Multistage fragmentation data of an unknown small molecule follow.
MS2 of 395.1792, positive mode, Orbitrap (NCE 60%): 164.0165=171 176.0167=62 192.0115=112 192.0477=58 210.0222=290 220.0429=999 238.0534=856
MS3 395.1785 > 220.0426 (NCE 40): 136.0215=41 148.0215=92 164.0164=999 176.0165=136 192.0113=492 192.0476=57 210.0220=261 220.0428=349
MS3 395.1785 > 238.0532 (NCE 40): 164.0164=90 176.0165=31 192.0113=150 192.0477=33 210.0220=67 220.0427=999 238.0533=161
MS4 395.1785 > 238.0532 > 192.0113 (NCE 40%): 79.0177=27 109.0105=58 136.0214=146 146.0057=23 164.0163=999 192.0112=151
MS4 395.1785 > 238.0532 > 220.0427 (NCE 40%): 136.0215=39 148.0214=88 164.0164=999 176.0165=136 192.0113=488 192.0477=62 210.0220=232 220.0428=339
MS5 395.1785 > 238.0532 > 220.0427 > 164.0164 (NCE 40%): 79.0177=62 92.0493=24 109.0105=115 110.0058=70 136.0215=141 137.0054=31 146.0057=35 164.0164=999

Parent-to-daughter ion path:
C23H27N2O2S+ -(C12H17N)-> C11H10NO2S+
In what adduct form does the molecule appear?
[M+H]+
Proposed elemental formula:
C23H26N2O2S
SMILES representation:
CCn1ccc2sc(C)c(C(=O)N3CCC(Cc4ccccc4)CC3)c2c1=O
Putative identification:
3-(4-BENZYLPIPERIDINE-1-CARBONYL)-5-ETHYL-2-METHYL-4H,5H-THIENO[3,2-C]PYRIDIN-4-ONE
